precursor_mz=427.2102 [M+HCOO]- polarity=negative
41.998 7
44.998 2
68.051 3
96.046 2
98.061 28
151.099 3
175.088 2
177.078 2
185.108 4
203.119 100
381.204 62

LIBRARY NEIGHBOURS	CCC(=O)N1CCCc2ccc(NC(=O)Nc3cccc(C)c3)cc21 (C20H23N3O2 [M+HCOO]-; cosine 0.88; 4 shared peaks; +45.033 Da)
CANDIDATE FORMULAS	C20H26N6O2 (+0.7 ppm), C14H32Cl2N8 (-1.8 ppm), C15H27ClN10 (+3.0 ppm); 29 CHNOPSFCl formulas within 5 ppm
FORMULA	C20H26N6O2
PRECURSOR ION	C21H27N6O4-
SMILES	Cc1nnc2n1CC(NC(=O)Nc1cccc(CN3CCCCC3=O)c1)CC2
INSTRUMENT	Orbitrap ID-X, MSn scans merged into one pseudo-MS2
COLLISION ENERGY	stepped or merged NCE 15/20/40/60
